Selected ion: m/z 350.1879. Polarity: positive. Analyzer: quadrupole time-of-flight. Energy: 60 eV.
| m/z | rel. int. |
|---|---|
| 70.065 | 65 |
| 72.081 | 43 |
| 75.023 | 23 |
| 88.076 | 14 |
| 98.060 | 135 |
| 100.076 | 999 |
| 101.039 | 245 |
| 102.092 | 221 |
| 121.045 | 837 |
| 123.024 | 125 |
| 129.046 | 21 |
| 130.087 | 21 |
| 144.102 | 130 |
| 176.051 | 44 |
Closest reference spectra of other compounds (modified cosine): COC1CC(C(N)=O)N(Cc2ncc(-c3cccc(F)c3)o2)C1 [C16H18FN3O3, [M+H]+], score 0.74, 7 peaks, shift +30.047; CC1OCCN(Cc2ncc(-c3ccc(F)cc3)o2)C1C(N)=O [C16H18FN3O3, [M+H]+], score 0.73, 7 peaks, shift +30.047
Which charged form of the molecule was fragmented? [M+H]+
Formula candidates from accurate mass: C11H24FN9OS (-0.7 ppm), C18H24FN3O3 (+1.3 ppm), C21H23N3O2 (+4.6 ppm), C11H21F2N9O2 (+5.7 ppm), C16H23F4N3O (+8.3 ppm); 38 CHNOPSFCl formulas within 10 ppm
Identify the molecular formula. C18H24FN3O3
MS2 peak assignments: 102.092 C5H12NO+, 100.076 C5H10NO+, 98.060 C5H8NO+
Diagnostic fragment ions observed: 100.076 = methylene-morpholinium
RDB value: 8
Structure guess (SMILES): C(O)(CN(C)Cc1ncc(-c2ccccc2F)o1)CN1CCOCC1
